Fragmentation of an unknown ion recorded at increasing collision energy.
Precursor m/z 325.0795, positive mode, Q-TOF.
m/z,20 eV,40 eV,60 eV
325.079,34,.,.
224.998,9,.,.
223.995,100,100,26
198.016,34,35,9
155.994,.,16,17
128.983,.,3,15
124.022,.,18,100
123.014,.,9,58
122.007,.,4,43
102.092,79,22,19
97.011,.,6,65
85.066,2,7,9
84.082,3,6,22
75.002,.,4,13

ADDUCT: [M+H]+
FRAGMENTS: 223.995 C8H6N3OS2+; 198.016 C7H8N3S2+; 102.092 C5H12NO+; 97.011 C5H5S+; 84.082 C5H10N+
FORMULA: C13H16N4O2S2
SMILES: Cc1ccsc1-c1nsc(NC(=O)N2CCCC2CO)n1
